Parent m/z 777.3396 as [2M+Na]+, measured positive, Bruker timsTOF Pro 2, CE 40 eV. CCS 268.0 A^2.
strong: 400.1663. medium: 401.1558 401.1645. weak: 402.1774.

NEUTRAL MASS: 377.1739
FORMULA: C22H23N3O3
PRECURSOR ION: C44H46N6NaO6+
